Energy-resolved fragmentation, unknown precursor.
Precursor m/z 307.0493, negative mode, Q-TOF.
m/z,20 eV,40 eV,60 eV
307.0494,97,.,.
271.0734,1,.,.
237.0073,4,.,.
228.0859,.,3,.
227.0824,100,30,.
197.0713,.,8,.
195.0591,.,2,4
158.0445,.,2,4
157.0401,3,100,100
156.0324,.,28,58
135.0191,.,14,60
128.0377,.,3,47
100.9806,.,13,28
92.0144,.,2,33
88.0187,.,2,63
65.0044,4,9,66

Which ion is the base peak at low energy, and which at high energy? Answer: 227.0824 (C13H11N2O2-) and 157.0401 (C9H5N2O-), respectively.
adduct	[M-H]-
formula	C14H13ClN2O4
smiles	O=C(Nc1ccnc(OC2CCOC2)c1)c1ccoc1Cl
